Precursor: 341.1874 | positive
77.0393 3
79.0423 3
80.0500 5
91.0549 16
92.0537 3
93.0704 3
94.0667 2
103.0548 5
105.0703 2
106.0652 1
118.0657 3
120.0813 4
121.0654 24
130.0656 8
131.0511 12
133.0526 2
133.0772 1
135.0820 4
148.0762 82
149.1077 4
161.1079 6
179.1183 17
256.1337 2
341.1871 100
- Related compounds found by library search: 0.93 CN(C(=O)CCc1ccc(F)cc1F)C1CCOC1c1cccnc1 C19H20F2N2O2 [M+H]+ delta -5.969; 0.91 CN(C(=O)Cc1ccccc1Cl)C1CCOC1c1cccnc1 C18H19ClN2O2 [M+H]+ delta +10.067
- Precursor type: [M+H]+
- What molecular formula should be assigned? C20H24N2O3
- Top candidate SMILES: COc1ccccc1CCC(=O)N(C)C1CCOC1c1cccnc1
- Instrument: Bruker timsTOF Pro 2
- Which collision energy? 20/40/60 eV combined
